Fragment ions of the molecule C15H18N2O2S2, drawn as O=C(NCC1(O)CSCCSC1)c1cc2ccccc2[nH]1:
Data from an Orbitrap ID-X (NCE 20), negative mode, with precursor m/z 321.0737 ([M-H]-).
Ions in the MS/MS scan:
213.0660 46
215.0816 42
227.0817 76
243.0588 133
261.0694 166
321.0728 999
